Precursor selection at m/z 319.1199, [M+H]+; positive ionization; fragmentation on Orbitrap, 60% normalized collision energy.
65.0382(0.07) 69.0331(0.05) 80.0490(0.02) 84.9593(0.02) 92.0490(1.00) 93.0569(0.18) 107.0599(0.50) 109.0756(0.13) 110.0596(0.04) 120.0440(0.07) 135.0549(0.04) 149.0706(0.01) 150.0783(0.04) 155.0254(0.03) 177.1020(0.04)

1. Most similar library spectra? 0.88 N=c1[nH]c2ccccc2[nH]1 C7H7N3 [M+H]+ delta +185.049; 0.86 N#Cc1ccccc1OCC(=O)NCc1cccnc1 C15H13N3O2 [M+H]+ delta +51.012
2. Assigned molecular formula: C17H19ClN2O2
3. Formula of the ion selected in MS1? C17H20ClN2O2+
4. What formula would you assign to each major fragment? 177.1020 C10H13N2O+, 150.0783 C8H10N2O+, 120.0440 C7H6NO+, 109.0756 C6H9N2+, 107.0599 C6H7N2+, 93.0569 C6H7N+, 92.0490 C6H6N+, 69.0331 C4H5O+
5. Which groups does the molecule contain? amide, benzene ring, pyridine, aryl chloride
6. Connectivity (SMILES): Cc1cc(Cl)ccc1OCCCC(=O)NCc1cccnc1
